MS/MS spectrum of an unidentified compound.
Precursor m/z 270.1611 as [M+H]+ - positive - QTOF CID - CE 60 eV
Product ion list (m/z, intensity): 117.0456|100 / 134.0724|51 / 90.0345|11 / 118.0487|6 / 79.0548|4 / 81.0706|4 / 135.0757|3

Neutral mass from [M+H]+: 270.1611 - 1.0073 = 269.1538 Da.
Mass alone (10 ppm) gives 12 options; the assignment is C16H19N3O, error +3.8 ppm, RDBE 9.
Subformula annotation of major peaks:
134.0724 C7H8N3+, loss of C9H12O
117.0456 C7H5N2+, loss of C9H15NO
81.0706 C6H9+, loss of C10H11N3O
79.0548 C6H7+, loss of C10H13N3O
Fragment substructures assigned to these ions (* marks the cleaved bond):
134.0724 *Nc1nccc2cc[nH]c12
117.0456 *c1nccc2cc[nH]c12
Everything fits (1R,7S)-N-{1H-pyrrolo[2,3-c]pyridin-7-yl}bicyclo[5.1.0]octane-4-carboxamide, C16H19N3O, SMILES O=C(Nc1nccc2cc[nH]c12)C1CCC2CC2CC1.
